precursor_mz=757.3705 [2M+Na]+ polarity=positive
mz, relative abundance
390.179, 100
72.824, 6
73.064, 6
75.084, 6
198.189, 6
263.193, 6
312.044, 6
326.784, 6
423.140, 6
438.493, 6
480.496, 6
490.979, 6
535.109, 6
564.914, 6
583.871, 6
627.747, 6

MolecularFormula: C21H25N3O3. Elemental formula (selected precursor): C42H50N6NaO6+. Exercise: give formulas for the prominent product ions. 390.179 C21H25N3NaO3+. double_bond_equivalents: 11. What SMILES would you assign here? COc1ccnc(N2CCN(C(=O)C3CCc4ccc(OC)cc43)CC2)c1. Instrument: Bruker timsTOF Pro 2. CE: 40 eV. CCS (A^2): 274.6.
